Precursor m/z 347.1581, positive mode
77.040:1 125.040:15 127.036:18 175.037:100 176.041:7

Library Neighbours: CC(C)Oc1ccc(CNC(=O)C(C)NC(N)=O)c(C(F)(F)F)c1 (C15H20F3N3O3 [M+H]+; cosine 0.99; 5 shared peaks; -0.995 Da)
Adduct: [M+H]+
Candidate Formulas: C12H27ClN2O7 (+0.4 ppm), C16H21F3N2O3 (+1.1 ppm), C14H26N4O2S2 (+3.2 ppm), C10H24ClFN6O4 (-6.7 ppm); 65 CHNOPSFCl formulas within 10 ppm
Formula: C16H21F3N2O3
Name: N-[({[4-(propan-2-yloxy)-2-(trifluoromethyl)phenyl]methyl}carbamoyl)methyl]propanamide
Smiles: CCC(=O)NCC(=O)NCc1ccc(OC(C)C)cc1C(F)(F)F
Instrument: Bruker timsTOF Pro 2
Collision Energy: 60 eV
Ccs: 185.4
